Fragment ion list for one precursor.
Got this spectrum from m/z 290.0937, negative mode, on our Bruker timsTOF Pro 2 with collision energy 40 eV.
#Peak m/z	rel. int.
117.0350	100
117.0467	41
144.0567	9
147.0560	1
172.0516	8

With [M-H]- as the ion type, we get M = 290.0937 + 1.0073 = 291.1010.
Candidate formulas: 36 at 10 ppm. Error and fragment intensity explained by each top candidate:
C17H13N3O2 +0.7 ppm, 100%
C10H13N9S -1.7 ppm, 100%
C13H9N9 +9.9 ppm, 100%
Fragment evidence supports C17H13N3O2 and C13H9N9 equally; accepted formula C17H13N3O2 at +0.7 ppm with RDBE 13.
Subformula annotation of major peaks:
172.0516 C9H6N3O-, loss of C8H6O
144.0567 C8H6N3-, loss of C9H6O2
117.0467 C7H5N2-, loss of C10H7NO2
117.0350 C8H5O-, loss of C9H7N3O
With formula C17H13N3O2, the structure that explains the spectrum is O=C(NCc1nc2ccccc2[nH]1)c1cc2ccccc2o1.
